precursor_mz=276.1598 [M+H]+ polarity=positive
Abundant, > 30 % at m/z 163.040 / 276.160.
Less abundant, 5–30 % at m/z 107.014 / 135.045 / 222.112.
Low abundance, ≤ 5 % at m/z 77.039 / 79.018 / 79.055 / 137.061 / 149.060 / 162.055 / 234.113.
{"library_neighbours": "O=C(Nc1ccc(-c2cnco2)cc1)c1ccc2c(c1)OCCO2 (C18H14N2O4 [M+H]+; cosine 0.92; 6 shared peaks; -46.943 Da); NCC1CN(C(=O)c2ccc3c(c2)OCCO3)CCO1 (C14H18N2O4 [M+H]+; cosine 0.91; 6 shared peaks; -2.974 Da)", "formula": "C16H21NO3", "smiles": "CCCN(CC1CC1)C(=O)c1ccc2c(c1)OCCO2", "instrument": "Bruker timsTOF Pro 2", "collision_energy": "stepped 20/40/60 eV", "ccs": "164.7"}
